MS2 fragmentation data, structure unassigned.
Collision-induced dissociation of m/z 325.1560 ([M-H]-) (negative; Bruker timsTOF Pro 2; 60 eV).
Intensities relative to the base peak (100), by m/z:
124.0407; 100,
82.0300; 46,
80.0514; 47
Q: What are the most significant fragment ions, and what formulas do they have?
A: 124.0407 C6H6NO2-; 82.0300 C4H4NO-; 80.0514 C5H6N-
Q: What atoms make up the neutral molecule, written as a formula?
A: C19H22N2O3
Q: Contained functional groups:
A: amide; benzene ring; pyridine
Q: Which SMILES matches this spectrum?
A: O=C(CCn1c(C)cc(O)cc1=O)NC1c2ccccc2CC1C
Q: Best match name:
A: 3-(4-hydroxy-6-methyl-2-oxo-1,2-dihydropyridin-1-yl)-N-(2-methyl-2,3-dihydro-1H-inden-1-yl)propanamide
